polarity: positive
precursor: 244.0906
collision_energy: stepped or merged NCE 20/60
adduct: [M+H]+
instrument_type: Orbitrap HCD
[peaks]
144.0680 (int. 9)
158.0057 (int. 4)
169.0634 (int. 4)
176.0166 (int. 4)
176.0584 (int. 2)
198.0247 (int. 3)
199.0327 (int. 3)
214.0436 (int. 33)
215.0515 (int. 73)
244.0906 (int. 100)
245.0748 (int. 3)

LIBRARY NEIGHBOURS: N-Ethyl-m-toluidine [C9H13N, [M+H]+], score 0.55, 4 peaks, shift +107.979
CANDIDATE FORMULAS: C8H16F2NO3P (-1.1 ppm), C13H13N3S (+1.3 ppm), C9H16ClF2NO2 (-1.8 ppm), C10H14FN3OS (-3.4 ppm); 7 CHNOPSFCl formulas within 5 ppm
FORMULA: C13H13N3S
FRAGMENTS: 215.0515 C11H9N3S+, 214.0436 C11H8N3S+
CLASS: Organoheterocyclic compounds > Quinolines and derivatives > Aminoquinolines and derivatives
GROUPS: benzene ring; pyridine; thiazole
SMILES: c12nc(CCC)sc1c1ccccc1nc2N
NAME: 2-propylthiazolo[4,5-c]quinolin-4-amine
